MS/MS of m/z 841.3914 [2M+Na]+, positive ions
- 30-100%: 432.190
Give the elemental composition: C23H27N3O4
Label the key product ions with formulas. 432.190 C23H27N3NaO4+
Instrument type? Bruker timsTOF Pro 2
Energy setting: stepped 20/40/60 eV
CCS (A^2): 292.8
